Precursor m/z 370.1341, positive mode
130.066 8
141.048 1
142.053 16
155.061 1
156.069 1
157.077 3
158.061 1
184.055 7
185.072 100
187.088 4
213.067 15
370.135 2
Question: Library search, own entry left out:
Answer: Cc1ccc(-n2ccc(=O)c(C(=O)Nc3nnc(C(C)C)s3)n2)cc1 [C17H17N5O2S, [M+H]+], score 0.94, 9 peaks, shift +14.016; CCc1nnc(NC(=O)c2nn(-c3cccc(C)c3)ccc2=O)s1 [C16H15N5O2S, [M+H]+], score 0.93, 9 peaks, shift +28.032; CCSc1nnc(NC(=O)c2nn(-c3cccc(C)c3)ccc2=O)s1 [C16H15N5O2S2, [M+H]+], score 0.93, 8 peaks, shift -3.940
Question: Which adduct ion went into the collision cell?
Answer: [M+H]+
Question: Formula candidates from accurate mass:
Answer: C11H24F4N3O2PS (+1.4 ppm), C18H19N5O2S (+2.4 ppm), C11H22ClFN7O2P (+6.3 ppm), C10H17F6N5O3 (+8.8 ppm), C13H24ClN3O7 (-9.4 ppm); 93 CHNOPSFCl formulas within 10 ppm
Question: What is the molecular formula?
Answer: C18H19N5O2S
Question: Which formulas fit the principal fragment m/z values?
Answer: 213.067 C12H9N2O2+; 187.088 C11H11N2O+; 185.072 C11H9N2O+; 184.055 C7H10N3OS+; 142.053 C9H6N2+
Question: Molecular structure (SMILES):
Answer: C(c1nnc(NC(=O)c2nn(-c3ccc(C)cc3)ccc2=O)s1)C(C)C
Question: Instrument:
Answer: Bruker timsTOF Pro 2
Question: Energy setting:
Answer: 40 eV
Question: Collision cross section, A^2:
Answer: 193.9
